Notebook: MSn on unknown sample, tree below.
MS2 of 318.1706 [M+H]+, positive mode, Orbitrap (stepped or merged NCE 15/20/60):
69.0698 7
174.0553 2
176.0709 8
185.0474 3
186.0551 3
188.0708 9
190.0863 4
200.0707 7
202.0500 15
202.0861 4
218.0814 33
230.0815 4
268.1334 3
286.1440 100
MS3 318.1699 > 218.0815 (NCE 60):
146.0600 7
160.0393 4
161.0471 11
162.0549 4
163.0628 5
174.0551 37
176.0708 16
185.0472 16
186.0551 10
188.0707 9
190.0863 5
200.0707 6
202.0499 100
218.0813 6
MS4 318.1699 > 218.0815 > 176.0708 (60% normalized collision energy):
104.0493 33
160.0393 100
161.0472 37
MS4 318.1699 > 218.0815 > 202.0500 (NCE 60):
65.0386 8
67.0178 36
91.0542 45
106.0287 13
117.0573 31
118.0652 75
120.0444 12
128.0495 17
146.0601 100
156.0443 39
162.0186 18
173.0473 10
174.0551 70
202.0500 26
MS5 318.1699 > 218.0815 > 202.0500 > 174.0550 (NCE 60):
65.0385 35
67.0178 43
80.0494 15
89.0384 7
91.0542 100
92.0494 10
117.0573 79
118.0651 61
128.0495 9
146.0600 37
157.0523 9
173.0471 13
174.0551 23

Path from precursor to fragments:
C18H24NO4+ -(C6H12O)-> C12H12NO3+ -(C2H2O)-> C10H10NO2+
C18H24NO4+ -(C6H12O)-> C12H12NO3+ -(CH4)-> C11H8NO3+ -(CO)-> C10H8NO2+
1. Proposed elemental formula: C18H23NO4
2. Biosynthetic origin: Alkaloids / Anthranilic acid alkaloids / Quinoline alkaloids
3. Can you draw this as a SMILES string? COc1c2c(nc3occc13)C(CC=C(C)C)(OC)C(O)CC2
4. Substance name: Haplophyllidine
5. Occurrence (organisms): Haplophyllum acutifolium
